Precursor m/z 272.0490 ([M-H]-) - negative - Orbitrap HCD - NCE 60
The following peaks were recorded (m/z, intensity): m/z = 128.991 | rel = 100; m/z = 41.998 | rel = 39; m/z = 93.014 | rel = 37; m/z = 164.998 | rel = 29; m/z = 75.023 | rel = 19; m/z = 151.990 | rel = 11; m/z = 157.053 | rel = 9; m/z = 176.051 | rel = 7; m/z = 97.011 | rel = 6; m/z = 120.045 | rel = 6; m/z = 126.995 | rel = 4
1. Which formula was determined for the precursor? C12H12ClFNO3-
2. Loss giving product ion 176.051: C2H5ClO2
3. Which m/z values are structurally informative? 41.998 = cyanate
4. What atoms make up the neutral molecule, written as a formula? C12H13ClFNO3
5. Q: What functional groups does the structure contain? carboxylic acid; amide; benzene ring; aryl fluoride; aryl chloride
6. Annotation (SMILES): CC(C)C(NC(=O)c1cc(Cl)ccc1F)C(=O)O
